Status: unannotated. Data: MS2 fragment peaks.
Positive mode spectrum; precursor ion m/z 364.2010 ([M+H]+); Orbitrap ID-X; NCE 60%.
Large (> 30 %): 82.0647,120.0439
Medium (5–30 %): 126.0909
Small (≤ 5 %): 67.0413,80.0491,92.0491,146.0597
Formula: C22H25N3O2
Smiles: O=C(CCC1CCNC1)Nc1ccc(C(=O)N2CCc3ccccc32)cc1
